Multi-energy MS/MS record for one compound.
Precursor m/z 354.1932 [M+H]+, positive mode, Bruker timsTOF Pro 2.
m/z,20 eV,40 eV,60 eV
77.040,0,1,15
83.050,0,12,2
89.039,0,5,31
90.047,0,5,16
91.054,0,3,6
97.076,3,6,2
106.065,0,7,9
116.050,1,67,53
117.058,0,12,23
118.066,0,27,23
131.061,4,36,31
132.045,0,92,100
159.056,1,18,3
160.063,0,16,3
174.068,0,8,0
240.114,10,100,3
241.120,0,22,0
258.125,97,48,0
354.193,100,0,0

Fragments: 258.125 C14H16N3O2+, 240.114 C14H14N3O+, 159.056 C9H7N2O+, 131.061 C8H7N2+, 90.047 C7H6+, 89.039 C7H5+, 83.050 C5H7O+, 77.040 C6H5+
Formula: C19H23N5O2
Smiles: o1nc(-c2ccc(Cn3nc(C)cc3C)cc2)nc1C1OCCC1CN
Name: 1-[(2S,3S)-2-(3-{4-[(3,5-dimethyl-1H-pyrazol-1-yl)methyl]phenyl}-1,2,4-oxadiazol-5-yl)oxolan-3-yl]methanamine
